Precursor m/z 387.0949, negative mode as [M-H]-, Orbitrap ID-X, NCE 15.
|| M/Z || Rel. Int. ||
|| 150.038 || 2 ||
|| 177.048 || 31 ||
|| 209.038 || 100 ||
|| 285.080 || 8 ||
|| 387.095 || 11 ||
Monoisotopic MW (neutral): 388.1028. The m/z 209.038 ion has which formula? C9H9N2O2S-. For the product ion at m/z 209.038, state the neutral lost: C9H10N2S. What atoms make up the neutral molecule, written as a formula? C18H20N4O2S2. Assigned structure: CCC(Sc1nc(=O)cc(C)[nH]1)C(=O)Nc1sc2c(c1C#N)CCCC2.
